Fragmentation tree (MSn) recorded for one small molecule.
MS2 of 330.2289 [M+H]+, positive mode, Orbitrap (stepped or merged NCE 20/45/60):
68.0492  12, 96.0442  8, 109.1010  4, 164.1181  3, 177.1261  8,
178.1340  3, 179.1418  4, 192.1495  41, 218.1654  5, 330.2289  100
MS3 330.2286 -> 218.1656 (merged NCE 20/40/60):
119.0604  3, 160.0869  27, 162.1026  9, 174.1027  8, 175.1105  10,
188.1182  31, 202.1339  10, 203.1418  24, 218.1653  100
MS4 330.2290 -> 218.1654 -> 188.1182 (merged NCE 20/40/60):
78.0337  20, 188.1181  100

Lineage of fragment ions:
C18H28N5O+ -(C5H8N2O)-> C13H20N3+ -(C2H6)-> C11H14N3+
Question: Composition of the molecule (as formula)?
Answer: C18H27N5O
Question: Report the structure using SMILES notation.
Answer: Cc1nc(N2CCN(Cc3coc(C)n3)CC2)cc(C(C)(C)C)n1
Question: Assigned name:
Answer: 4-tert-butyl-2-methyl-6-{4-[(2-methyl-1,3-oxazol-4-yl)methyl]piperazin-1-yl}pyrimidine
